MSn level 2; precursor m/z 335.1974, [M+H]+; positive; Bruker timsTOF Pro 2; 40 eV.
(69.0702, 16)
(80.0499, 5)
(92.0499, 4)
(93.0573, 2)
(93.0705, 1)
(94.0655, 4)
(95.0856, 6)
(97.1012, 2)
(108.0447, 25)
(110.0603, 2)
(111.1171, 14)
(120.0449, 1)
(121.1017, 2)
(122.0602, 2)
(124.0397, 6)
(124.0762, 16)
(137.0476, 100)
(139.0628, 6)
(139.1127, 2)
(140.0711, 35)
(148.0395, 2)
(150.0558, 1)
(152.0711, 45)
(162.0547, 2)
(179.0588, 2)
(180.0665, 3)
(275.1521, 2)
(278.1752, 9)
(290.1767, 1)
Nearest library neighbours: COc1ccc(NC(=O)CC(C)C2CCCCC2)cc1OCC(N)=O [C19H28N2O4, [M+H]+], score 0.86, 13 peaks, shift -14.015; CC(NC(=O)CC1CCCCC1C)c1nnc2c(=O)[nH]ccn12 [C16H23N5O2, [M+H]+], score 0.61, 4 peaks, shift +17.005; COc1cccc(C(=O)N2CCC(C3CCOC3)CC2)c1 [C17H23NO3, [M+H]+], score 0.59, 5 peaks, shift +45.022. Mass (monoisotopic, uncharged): 334.1893. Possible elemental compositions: C18H26N2O4 (+2.6 ppm), C16H23FN6O (-4.8 ppm), C8H25ClF2N10 (-5.7 ppm), C11H23FN8O3 (+7.2 ppm), C23H26O2 (-9.4 ppm); 29 CHNOPSFCl formulas within 10 ppm. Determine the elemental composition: C18H26N2O4. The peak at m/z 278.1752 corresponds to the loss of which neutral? C2H3NO. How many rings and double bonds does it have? 7. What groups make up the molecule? amide, methoxy, benzene ring. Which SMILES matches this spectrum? C1C(C)CCCC1CC(=O)Nc1ccc(OC)c(OCC(N)=O)c1.
